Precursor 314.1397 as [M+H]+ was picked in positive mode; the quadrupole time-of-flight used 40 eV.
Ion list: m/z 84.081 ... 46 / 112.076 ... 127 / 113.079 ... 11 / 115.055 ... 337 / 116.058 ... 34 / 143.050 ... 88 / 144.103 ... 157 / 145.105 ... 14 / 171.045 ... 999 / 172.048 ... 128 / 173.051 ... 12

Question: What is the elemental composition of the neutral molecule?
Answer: C18H19NO4
Question: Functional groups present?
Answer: ester; amide; phenol; methoxy; benzene ring; piperidine
Question: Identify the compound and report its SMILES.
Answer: COC(=O)C1CCN(C(=O)c2cc3ccccc3cc2O)CC1
